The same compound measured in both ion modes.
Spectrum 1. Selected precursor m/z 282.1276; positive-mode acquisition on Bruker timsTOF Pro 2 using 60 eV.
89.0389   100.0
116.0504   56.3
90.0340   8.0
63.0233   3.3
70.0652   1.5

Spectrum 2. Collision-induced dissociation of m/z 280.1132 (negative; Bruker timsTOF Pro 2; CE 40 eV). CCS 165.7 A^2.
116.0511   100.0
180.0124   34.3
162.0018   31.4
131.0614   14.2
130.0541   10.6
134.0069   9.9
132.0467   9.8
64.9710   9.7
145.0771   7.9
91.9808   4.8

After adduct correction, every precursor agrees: 281.1203 from 282.1276 as [M+H]+; 281.1205 from 280.1132 as [M-H]-.
Which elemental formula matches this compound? C13H19N3O2S
Identify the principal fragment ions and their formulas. from the [M+H]+ precursor, 116.0504 C8H6N+; 89.0389 C7H5+
SMILES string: CCCC(N)CNS(=O)(=O)c1cc(C#N)ccc1C
